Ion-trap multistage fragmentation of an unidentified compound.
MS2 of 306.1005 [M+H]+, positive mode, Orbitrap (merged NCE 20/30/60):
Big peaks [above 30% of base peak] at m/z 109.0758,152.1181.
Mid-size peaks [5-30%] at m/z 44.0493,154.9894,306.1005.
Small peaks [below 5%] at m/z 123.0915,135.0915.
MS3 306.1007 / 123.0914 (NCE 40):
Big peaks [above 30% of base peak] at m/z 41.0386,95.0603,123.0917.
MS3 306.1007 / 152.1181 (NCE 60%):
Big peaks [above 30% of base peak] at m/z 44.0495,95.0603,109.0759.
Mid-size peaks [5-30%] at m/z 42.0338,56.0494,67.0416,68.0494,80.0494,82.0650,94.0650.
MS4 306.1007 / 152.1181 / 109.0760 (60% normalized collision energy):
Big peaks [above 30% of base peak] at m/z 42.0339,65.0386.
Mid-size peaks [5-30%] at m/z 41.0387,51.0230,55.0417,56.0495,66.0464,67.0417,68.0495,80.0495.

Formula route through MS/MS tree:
C15H17ClN3O2+, minus C8H6ClNO2 gives C7H11N2+
C15H17ClN3O2+, minus C7H3ClO2 gives C8H14N3+, minus C2H5N gives C6H9N2+
Formula	C15H16ClN3O2
Smiles	Cn1ncc2c1CCCN(C(=O)c1ccc(Cl)cc1O)C2
